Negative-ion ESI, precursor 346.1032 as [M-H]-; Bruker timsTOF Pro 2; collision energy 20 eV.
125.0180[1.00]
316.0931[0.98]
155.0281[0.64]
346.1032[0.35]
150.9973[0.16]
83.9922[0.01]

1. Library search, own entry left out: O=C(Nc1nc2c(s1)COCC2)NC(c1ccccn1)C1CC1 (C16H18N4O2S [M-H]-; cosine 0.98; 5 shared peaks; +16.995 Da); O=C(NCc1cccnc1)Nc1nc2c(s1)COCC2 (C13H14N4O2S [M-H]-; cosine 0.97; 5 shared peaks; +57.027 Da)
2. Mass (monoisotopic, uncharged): 347.1104
3. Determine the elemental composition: C17H18FN3O2S
4. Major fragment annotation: 316.0931 C16H15FN3OS-; 155.0281 C6H7N2OS-; 125.0180 C5H5N2S-
5. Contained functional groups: urea, benzene ring, thiazole, aryl fluoride
6. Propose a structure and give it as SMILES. O=C(NCC1(c2cccc(F)c2)CC1)Nc1nc2c(s1)COCC2
